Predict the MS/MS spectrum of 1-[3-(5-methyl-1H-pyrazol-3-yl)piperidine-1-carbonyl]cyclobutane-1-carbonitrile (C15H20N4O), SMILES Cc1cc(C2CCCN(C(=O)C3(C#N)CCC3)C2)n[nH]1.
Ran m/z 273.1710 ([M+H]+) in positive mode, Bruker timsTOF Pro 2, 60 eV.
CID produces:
masses = [80.014,80.050,83.061,93.058,94.066,95.061,106.066,108.081,109.076,119.060,121.076,133.077,135.092,149.108]
heights = [8,8,5,8,7,100,3,4,8,3,9,10,3,6]
CCS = 163.9
